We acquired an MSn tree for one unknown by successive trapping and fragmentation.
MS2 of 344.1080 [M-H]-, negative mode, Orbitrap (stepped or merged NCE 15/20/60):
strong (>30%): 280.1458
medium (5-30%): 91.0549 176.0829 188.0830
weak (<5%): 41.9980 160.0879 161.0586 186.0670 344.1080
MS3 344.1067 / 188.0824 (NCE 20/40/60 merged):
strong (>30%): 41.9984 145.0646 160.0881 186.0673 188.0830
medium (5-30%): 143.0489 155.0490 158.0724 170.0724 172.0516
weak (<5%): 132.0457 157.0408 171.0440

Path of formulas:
C17H18N3O3S-, minus C7H8O2S gives C10H10N3O-
Question: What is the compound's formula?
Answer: C17H19N3O3S
Question: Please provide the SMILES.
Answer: N1(C)c2cc(C)c(NC(=O)Cc3ccccc3)cc2N(C)S1(=O)=O
